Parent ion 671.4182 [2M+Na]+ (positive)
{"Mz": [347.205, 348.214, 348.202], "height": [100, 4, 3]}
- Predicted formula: C16H28N4O3
- Determine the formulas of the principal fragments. 347.205 C16H28N4NaO3+
- Instrument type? Bruker timsTOF Pro 2
- Energy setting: 20 eV
- Collision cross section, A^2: 267.4
